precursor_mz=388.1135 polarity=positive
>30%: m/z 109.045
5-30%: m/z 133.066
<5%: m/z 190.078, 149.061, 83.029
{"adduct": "[M+H]+", "neutral_mass": "387.1053", "formula": "C19H18FN3O3S", "fragments": "109.045 C7H6F+", "smiles": "CC1Cc2cc(S(=O)(=O)Nc3ccnn3Cc3ccc(F)cc3)ccc2O1", "name": "N-{1-[(4-fluorophenyl)methyl]-1H-pyrazol-5-yl}-2-methyl-2,3-dihydro-1-benzofuran-5-sulfonamide", "instrument": "Bruker timsTOF Pro 2", "collision_energy": "40 eV", "ccs": "192.9"}
